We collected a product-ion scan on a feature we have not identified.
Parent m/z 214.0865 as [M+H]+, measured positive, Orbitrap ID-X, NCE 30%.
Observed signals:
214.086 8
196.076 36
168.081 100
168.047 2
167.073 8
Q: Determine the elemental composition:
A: C13H11NO2
Q: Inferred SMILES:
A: O=C(O)C1(c2nccc3ccccc23)CC1
